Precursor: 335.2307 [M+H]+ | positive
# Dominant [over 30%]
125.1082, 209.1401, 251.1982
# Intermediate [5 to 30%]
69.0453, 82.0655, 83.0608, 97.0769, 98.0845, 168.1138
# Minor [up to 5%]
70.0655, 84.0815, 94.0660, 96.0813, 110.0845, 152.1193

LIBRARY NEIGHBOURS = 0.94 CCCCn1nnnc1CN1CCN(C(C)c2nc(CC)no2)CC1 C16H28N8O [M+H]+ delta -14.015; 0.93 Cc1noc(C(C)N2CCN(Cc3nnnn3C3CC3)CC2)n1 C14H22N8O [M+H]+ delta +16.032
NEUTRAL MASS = 334.2230
CANDIDATE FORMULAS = C15H26N8O (+1.4 ppm), C12H27FN8O2 (-2.0 ppm), C17H35ClN2S (+7.4 ppm); 15 CHNOPSFCl formulas within 10 ppm
FORMULA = C15H26N8O
NAME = 1-[(1-butyl-1H-1,2,3,4-tetrazol-5-yl)methyl]-4-[1-(3-methyl-1,2,4-oxadiazol-5-yl)ethyl]piperazine
SMILES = Cc1noc(C(C)N2CCN(Cc3nnnn3CCCC)CC2)n1
INSTRUMENT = Bruker timsTOF Pro 2
COLLISION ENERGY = 20/40/60 eV combined
CCS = 182.4
